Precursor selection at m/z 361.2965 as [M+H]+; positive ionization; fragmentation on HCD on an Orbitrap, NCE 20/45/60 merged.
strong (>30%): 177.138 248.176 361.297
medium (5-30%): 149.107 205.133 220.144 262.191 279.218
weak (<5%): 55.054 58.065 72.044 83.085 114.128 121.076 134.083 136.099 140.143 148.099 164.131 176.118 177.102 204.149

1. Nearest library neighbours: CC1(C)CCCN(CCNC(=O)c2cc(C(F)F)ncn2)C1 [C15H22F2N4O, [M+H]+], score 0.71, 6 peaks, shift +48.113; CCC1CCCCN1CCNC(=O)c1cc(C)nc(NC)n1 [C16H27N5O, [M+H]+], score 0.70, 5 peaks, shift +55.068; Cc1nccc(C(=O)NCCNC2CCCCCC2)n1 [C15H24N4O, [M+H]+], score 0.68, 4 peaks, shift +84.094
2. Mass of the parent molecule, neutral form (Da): 360.2889
3. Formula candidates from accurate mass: C21H36N4O (+0.9 ppm), C20H41ClN2O (-4.2 ppm), C20H40O5 (+4.6 ppm); 6 CHNOPSFCl formulas within 5 ppm
4. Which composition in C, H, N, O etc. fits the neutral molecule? C21H36N4O
5. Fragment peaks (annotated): 279.218 C15H27N4O+; 248.176 C14H22N3O+; 220.144 C12H18N3O+; 177.138 C11H17N2+; 149.107 C9H13N2+
6. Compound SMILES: CCN(CC)c1cc(CCC(=O)NCCN(C)C2CCCCC2)ccn1
7. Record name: N-{2-[cyclohexyl(methyl)amino]ethyl}-3-[2-(diethylamino)pyridin-4-yl]propanamide
